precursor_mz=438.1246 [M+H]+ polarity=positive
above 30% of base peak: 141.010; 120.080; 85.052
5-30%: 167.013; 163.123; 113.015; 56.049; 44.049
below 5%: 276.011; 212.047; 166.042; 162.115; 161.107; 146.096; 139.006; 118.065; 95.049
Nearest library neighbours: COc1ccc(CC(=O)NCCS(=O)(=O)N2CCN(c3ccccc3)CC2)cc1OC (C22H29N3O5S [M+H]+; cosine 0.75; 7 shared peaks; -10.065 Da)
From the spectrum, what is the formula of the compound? C20H24ClN3O4S
Connectivity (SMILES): O=C(COc1ccc(Cl)cc1)NCCS(=O)(=O)N1CCN(c2ccccc2)CC1
MS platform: Orbitrap ID-X
Collision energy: 60% (normalized)
